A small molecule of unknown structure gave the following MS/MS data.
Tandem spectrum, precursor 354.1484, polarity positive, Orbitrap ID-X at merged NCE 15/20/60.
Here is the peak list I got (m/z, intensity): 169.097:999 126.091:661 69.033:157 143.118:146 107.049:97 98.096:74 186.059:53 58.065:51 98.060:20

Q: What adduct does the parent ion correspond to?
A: [M+H]+
Q: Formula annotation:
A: C16H23N3O4S
Q: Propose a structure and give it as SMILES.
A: N(Cc1ccc(S(C)(=O)=O)cc1)C(=O)NC(C)CN1CCCC1=O
